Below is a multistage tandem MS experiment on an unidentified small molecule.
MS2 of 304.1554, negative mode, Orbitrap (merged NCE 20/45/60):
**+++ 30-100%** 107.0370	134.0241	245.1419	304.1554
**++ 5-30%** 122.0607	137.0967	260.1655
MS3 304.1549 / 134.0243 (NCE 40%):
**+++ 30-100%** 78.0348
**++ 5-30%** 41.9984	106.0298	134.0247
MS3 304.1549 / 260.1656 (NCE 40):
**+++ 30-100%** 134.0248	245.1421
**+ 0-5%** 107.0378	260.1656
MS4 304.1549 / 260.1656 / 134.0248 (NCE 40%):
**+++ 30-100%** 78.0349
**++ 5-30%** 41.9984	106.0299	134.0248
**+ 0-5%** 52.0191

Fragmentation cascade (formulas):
C17H22NO4-, minus C10H18O2 gives C7H4NO2-
C17H22NO4-, minus CO2 gives C16H22NO2-, minus C9H18 gives C7H4NO2-
1. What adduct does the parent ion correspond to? [M-H]-
2. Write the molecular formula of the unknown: C17H23NO4
3. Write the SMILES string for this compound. COc1ccc(NC(=O)C2CCC(C)(C(=O)O)C2(C)C)cc1
